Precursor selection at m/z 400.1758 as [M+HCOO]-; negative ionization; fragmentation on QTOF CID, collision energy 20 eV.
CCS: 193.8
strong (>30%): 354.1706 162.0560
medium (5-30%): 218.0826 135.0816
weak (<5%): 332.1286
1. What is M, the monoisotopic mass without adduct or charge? 355.1784
2. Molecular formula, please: C21H25NO4
3. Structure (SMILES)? Cc1ccc(C)c(OCC(O)COc2ccc3c(c2)NC(=O)CC3)c1C
